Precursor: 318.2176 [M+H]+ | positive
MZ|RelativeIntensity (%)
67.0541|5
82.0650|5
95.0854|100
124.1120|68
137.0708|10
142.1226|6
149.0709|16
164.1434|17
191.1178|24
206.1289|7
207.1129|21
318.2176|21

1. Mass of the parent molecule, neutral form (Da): 317.2103
2. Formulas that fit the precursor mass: C18H27N3O2 (0.0 ppm), C11H27N9S (-2.2 ppm), C13H28ClN7 (+2.7 ppm); 7 CHNOPSFCl formulas within 5 ppm
3. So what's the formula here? C18H27N3O2
4. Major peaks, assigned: 191.1178 C11H15N2O+; 124.1120 C8H14N+; 95.0854 C7H11+
5. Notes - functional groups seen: alcohol, tertiary amine
6. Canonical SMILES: O=c1ccc(C2CC2)nn1CC1CN(CC2(O)CCCCC2)C1
7. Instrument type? Orbitrap ID-X
8. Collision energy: NCE 45%
